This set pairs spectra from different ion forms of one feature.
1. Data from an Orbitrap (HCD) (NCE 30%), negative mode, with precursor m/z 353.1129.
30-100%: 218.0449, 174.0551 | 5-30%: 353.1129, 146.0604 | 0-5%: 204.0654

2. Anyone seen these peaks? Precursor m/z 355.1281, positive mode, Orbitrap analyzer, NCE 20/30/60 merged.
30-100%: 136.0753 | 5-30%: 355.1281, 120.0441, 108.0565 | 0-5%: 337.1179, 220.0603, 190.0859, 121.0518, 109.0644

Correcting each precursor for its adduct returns 354.1202 from 353.1129 as [M-H]-; 354.1208 from 355.1281 as [M+H]+.
{"formula": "C19H18N2O5", "fragments": "from the [M-H]- precursor, 218.0449 C11H8NO4-, 174.0551 C10H8NO2-, 146.0604 C9H8NO-", "smiles": "COc1cccc(N2CC(C(=O)Nc3cccc(C(=O)O)c3)CC2=O)c1"}
